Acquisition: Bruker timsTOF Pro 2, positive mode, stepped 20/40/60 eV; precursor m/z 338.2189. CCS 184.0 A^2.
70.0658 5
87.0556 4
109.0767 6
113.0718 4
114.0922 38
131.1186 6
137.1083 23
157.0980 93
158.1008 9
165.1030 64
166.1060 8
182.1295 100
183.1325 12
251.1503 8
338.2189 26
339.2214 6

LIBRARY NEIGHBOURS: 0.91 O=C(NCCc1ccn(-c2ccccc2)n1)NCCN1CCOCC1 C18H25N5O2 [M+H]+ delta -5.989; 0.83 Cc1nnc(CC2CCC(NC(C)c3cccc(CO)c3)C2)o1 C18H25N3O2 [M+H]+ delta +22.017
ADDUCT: [M+H]+
CANDIDATE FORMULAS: C16H27N5O3 (+0.7 ppm), C16H30ClF2N3 (+5.9 ppm), C13H31N5O3S (-9.3 ppm); 15 CHNOPSFCl formulas within 10 ppm
FORMULA: C16H27N5O3
FRAGMENTS: 251.1503 C12H19N4O2+, 182.1295 C9H16N3O+, 165.1030 C9H13N2O+, 157.0980 C7H13N2O2+, 137.1083 C8H13N2+, 131.1186 C6H15N2O+, 114.0922 C6H12NO+, 109.0767 C6H9N2+
GROUPS: tertiary amine; urea; morpholine
SMILES: CCc1n[nH]c(=O)c(CNC(=O)NCCN2CCOCC2)c1CC
